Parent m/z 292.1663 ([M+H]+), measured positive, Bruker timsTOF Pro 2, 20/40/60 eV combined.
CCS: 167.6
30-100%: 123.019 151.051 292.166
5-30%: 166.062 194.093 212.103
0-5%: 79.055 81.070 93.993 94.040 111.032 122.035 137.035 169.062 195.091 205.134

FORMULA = C15H21N3O3
SMILES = O=C(c1cnn2c1OCCC2)N1CCOCC12CCCC2
